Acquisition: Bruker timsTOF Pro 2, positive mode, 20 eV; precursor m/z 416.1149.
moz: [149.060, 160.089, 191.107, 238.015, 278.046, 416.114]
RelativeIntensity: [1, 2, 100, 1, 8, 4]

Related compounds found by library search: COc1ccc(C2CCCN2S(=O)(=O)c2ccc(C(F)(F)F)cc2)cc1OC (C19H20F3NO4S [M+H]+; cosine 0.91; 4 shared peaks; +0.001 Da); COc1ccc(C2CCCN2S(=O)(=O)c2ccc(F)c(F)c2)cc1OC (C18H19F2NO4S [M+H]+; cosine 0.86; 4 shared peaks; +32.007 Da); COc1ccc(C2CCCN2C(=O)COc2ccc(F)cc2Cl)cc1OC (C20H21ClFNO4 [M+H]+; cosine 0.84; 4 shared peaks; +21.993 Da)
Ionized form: [M+H]+
Candidate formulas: C19H20F3NO4S (+2.7 ppm), C13H17N7O9 (-2.8 ppm), C9H22Cl2F3N9S (+6.8 ppm); 199 CHNOPSFCl formulas within 10 ppm
Suggest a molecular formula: C19H20F3NO4S
Assign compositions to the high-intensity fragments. 278.046 C11H11F3NO2S+
Compound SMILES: COc1ccc(C2CCCN2S(=O)(=O)c2ccccc2C(F)(F)F)cc1OC
